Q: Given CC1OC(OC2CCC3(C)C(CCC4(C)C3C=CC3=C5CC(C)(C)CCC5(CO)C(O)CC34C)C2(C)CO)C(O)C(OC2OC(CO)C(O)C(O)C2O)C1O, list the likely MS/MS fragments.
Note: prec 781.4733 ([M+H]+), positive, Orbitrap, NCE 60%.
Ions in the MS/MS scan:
strong (>30%): 75.044 [C3H7O2+] 81.070 [C6H9+] 85.028 [C4H5O2+] 93.070 [C7H9+] 95.086 [C7H11+] 105.070 [C8H9+] 107.086 [C8H11+] 109.101 [C8H13+] 119.086 [C9H11+] 133.102 [C10H13+] 145.102 [C11H13+] 187.149 [C14H19+]
